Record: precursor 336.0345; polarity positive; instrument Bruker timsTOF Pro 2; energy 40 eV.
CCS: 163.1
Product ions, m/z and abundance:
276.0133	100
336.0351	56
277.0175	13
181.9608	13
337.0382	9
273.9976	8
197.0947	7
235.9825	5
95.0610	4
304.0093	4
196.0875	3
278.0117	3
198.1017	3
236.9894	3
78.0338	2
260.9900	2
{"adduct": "[M+H]+", "formula": "C14H14BrN3O2", "smiles": "COC(=O)C1CCn2c(nnc2-c2ccccc2Br)C1"}
